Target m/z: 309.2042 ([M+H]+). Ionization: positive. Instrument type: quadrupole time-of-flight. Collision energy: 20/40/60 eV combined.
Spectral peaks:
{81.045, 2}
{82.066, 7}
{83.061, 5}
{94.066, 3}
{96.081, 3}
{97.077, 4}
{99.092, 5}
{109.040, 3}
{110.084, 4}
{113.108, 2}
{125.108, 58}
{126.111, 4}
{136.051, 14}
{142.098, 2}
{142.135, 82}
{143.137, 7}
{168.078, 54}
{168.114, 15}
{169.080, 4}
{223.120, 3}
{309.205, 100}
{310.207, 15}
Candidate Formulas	C14H24N6O2 (+2.8 ppm), C16H33ClOS (+9.3 ppm), C22H25F (+9.4 ppm), C15H29FO5 (-9.7 ppm); 18 CHNOPSFCl formulas within 10 ppm
Formula	C14H24N6O2
Precursor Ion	C14H25N6O2+
Smiles	C(=O)(NCC1CN2CCN1CC2)Nc1cnn(CCOC)c1
